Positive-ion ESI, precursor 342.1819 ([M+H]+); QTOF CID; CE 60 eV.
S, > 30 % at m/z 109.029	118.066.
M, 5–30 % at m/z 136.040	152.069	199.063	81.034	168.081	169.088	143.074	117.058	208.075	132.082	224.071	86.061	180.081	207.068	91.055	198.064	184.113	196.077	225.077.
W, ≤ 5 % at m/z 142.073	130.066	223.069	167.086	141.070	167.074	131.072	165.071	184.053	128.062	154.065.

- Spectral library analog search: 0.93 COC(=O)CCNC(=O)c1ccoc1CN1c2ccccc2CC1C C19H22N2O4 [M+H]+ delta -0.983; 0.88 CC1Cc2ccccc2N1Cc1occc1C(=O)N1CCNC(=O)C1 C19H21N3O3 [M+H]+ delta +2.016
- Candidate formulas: C11H25ClFN7O2 (+1.2 ppm), C19H23N3O3 (+2.0 ppm), C19H26ClF2N (+7.2 ppm); 42 CHNOPSFCl formulas within 10 ppm
- Suggest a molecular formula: C19H23N3O3
- SMILES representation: CCNC(=O)CNC(=O)c1ccoc1CN1c2ccccc2CC1C
